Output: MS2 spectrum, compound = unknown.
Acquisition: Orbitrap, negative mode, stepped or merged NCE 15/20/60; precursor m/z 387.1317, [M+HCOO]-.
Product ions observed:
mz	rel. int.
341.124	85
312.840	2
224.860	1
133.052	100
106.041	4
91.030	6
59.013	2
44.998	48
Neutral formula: C17H18N4O4. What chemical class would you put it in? Nucleosides, nucleotides, and analogues / Pyrrolopyrimidine nucleosides and nucleotides. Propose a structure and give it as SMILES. Nc1ncnc2c1ccn2C1OC(C(O)c2ccccc2)C(O)C1O.
